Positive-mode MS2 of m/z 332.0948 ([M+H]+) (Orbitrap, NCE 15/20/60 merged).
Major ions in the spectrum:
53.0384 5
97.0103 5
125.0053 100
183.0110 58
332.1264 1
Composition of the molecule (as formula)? C17H17NO4S
Putative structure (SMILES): Cc1ccc2c(c1)N(C(=O)COC(=O)c1ccc(C)s1)CCO2
